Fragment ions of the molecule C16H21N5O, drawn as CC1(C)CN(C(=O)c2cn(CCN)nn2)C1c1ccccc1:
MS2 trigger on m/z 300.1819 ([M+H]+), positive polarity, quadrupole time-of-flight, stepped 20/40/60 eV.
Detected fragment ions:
low (below 5%):
105.0705 / 145.1018
mid (5-30%):
125.0470 / 139.0625 / 300.1822
high (above 30% of base peak):
168.0890
